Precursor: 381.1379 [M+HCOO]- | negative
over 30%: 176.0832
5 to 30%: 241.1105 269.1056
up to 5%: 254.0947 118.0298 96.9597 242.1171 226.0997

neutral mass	336.1398
formula	C16H18F2N4O2
fragments	176.0832 C9H10N3O-, 118.0298 C7H4NO-
smiles	O(CC(F)F)c1ccc(C(=O)Nc2cc(C3CCCC3)[nH]n2)cn1
name	N-(5-cyclopentyl-1H-pyrazol-3-yl)-6-(2,2-difluoroethoxy)pyridine-3-carboxamide
instrument	Orbitrap ID-X
collision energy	60% (normalized)
